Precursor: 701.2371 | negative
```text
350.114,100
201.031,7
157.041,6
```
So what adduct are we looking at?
[2M-H]-
MONOISOTOPIC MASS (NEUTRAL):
351.1219
Molecular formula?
C19H17N3O4
Determine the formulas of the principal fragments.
350.114 C19H16N3O4-; 201.031 C10H5N2O3-; 157.041 C9H5N2O-
Which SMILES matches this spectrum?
C1Cc2ccc(O)cc2CN1C(=O)Cn1c(=O)[nH]c2ccccc2c1=O
Instrument:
Bruker timsTOF Pro 2
Energy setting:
20/40/60 eV combined
Collision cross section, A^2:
244.4
